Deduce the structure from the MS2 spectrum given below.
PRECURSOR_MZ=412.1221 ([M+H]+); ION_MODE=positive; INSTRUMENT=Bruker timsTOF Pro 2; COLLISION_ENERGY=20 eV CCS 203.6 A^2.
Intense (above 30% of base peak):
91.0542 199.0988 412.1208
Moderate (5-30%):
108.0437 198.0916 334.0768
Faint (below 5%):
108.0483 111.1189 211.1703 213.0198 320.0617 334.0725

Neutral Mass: 411.1140
Precursor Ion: C22H22NO5S+
Fragments: 198.0916 C13H12NO+, 108.0437 C6H6NO+, 91.0542 C7H7+
Diagnostic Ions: 91.0542 = benzyl/tropylium
Formula: C22H21NO5S
Rdbe: 13
Groups: carboxylic acid; aniline nitrogen; sulfonamide; benzene ring
Smiles: C(Oc1ccc(NS(=O)(=O)c2ccc(CCC(=O)O)cc2)cc1)c1ccccc1
